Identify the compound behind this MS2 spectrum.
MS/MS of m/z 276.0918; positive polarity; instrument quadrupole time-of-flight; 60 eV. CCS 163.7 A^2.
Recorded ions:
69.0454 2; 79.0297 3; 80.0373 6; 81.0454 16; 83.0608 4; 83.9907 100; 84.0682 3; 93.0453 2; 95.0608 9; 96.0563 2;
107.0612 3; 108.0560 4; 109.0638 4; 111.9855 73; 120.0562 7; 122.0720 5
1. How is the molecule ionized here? [M+H]+
2. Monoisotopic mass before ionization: 275.0841
3. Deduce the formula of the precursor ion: C12H14N5OS+
4. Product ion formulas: 122.0720 C6H8N3+, 120.0562 C6H6N3+, 111.9855 C4H2NOS+, 108.0560 C5H6N3+, 95.0608 C5H7N2+, 83.9907 C3H2NS+, 81.0454 C4H5N2+, 80.0373 C4H4N2+
5. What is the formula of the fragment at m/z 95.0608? C5H7N2+
6. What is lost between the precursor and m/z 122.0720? C6H6N2OS
7. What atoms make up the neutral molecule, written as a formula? C12H13N5OS
8. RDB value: 9
9. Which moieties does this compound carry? amide, piperazine, thiazole
10. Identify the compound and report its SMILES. O=C(c1cncs1)N1CCN(c2cnccn2)CC1
